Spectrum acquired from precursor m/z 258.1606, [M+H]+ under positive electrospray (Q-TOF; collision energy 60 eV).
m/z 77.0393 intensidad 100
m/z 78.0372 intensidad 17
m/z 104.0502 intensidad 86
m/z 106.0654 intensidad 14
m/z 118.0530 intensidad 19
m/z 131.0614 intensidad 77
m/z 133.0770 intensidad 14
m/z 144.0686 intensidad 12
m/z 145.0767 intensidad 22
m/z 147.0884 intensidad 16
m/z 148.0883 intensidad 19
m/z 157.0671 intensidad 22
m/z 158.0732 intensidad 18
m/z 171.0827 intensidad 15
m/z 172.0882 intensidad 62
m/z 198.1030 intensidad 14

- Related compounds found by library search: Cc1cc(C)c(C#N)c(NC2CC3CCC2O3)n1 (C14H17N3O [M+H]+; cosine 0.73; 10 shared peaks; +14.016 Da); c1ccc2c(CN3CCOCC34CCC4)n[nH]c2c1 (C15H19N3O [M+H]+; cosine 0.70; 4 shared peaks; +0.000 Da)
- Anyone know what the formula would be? C15H19N3O
- Can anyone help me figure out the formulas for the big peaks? 131.0614 C8H7N2+; 104.0502 C7H6N+; 77.0393 C6H5+
- SMILES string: Cc1cc(C)c(C#N)c(N2CCOC(C3CC3)C2)n1
